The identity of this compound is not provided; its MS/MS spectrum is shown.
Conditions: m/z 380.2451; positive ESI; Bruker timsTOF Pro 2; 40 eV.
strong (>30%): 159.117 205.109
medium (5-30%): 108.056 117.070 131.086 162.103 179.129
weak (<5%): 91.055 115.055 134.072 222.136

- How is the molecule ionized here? [M+H]+
- Formula: C22H29N5O
- Give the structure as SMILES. CC(NC(=O)NC1CCN(c2cccnn2)CC1)c1ccc2c(c1)CCCC2
